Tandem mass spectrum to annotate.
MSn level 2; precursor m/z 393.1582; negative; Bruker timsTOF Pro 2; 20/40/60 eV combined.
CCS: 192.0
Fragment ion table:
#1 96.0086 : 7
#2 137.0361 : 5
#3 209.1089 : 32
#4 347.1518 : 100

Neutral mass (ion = [M+HCOO]-): 393.1582 - 44.9982 = 348.1600 Da.
Within 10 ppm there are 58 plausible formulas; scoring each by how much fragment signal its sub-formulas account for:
C17H21FN4O3 +0.7 ppm, 100%
C13H20N10S +2.0 ppm, 100%
C20H20N4O2 +3.9 ppm, 100%
Although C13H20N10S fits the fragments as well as C17H21FN4O3 does, the formula is C17H21FN4O3 (+0.7 ppm, RDBE 9).
My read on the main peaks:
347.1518 C17H20FN4O3-, loss of formic acid from the adduct (CH2O2)
137.0361 C6H5N2O2-, loss of C12H17FN2O3
Portions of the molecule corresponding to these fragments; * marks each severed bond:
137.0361 *C(=O)NCc1cc(C)no1
Identification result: 4-(4-fluoro-3-methoxyphenyl)-N-[(3-methyl-1,2-oxazol-5-yl)methyl]piperazine-1-carboxamide (C17H21FN4O3) with SMILES COc1cc(N2CCN(C(=O)NCc3cc(C)no3)CC2)ccc1F.
